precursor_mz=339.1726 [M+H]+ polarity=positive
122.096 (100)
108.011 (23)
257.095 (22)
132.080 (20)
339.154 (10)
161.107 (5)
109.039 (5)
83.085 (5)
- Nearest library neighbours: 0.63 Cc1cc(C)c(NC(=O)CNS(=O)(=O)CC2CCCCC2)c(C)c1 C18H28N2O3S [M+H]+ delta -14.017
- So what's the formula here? C17H26N2O3S
- What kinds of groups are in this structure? amide; sulfonamide; benzene ring
- 2D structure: Cc1ccc(C)c(NC(=O)CN(C2CCCCC2)S(C)(=O)=O)c1
- Name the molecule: 2-[cyclohexyl(methylsulfonyl)amino]-N-(2,5-dimethylphenyl)acetamide
- Which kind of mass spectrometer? Orbitrap ID-X
- Collision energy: NCE 30%
